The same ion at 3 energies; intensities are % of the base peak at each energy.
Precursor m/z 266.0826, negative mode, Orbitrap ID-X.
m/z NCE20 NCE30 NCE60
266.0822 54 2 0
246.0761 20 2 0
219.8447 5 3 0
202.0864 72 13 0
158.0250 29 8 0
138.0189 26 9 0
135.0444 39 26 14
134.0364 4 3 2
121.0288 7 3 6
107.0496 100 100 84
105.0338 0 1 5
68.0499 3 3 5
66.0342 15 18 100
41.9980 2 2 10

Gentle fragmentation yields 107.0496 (C7H7O-) as the main ion, while stronger fragmentation makes 66.0342 (C4H4N-) the main ion.
ADDUCT: [M-H]-
FRAGMENTS: 246.0761 C13H12NO4-; 202.0864 C12H12NO2-; 138.0189 C6H4NO3-; 135.0444 C8H7O2-; 107.0496 C7H7O-; 66.0342 C4H4N-
FORMULA: C13H14FNO4
SMILES: O=C(O)C1CC(F)CN1C(=O)OCc1ccccc1
